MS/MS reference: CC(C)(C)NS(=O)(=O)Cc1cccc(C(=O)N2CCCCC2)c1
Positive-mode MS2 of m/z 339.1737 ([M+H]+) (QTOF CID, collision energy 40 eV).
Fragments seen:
intense (> 30 %): 119.0496. moderate (5–30 %): 91.0546 202.1230 203.1301. faint (≤ 5 %): 283.1115.
